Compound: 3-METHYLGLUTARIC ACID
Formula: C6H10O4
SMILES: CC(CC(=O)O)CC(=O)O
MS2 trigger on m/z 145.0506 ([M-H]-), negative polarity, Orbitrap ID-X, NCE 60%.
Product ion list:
41.003:100[C2HO-] 59.013:35[C2H3O2-] 83.050:12[C5H7O-] 101.060:20[C5H9O2-]
